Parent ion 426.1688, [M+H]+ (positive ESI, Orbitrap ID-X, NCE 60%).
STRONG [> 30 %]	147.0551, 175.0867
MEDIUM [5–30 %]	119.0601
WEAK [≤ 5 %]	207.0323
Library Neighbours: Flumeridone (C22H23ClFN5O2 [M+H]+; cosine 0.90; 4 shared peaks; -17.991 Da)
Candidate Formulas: C22H32ClNOS2 (+0.3 ppm), C22H24ClN5O2 (-0.8 ppm), C15H29ClF4N3O2P (-1.6 ppm), C14H22F3N7O5 (-4.5 ppm); 78 CHNOPSFCl formulas within 5 ppm
Formula: C22H24ClN5O2
Fragments: 175.0867 C10H11N2O+; 147.0551 C8H7N2O+; 119.0601 C7H7N2+
Groups: tertiary amine; benzene ring; piperidine; imidazole; aryl chloride
Name: domperidone
Smiles: O=c1[nH]c2ccccc2n1CCCN1CCC(n2c(=O)[nH]c3cc(Cl)ccc32)CC1
